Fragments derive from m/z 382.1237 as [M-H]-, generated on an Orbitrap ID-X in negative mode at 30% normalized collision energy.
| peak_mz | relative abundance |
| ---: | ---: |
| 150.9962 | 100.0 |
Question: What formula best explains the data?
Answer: C20H21N3O3S
Question: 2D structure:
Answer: O=C(NCCn1cnc2ccsc2c1=O)C1(c2ccccc2)CCOCC1
